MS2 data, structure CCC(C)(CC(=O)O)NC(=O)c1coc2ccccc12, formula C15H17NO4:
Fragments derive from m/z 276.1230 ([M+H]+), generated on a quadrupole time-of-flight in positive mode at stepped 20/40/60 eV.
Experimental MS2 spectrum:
strong (>30%): 145.029 [C9H5O2+] 162.056 [C9H8NO2+]
medium (5-30%): 72.081 [C4H10N+] 89.039 [C7H5+] 91.055 [C7H7+] 97.065 [C6H9O+] 119.050 [C8H7O+] 216.102 [C13H14NO2+] 258.112 [C15H16NO3+]
weak (<5%): 73.065 [C4H9O+] 117.034 [C8H5O+]
